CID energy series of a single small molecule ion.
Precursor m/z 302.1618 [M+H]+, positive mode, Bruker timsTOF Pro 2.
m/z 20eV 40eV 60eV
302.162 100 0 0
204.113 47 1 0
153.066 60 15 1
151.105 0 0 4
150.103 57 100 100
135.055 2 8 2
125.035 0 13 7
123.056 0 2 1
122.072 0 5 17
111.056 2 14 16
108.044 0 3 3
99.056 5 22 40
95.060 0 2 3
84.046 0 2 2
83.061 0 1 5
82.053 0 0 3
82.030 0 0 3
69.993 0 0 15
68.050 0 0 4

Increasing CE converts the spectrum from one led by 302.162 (C15H20N5O2+) to one led by 150.103 (C8H12N3+).
FRAGMENTS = 204.113 C11H14N3O+, 153.066 C7H9N2O2+, 150.103 C8H12N3+, 125.035 C5H5N2O2+, 122.072 C6H8N3+, 111.056 C5H7N2O+, 99.056 C4H7N2O+
FORMULA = C15H19N5O2
SMILES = n1(CCC(=O)Nc2cc(C)on2)nc(C2CC2)nc1C1CC1
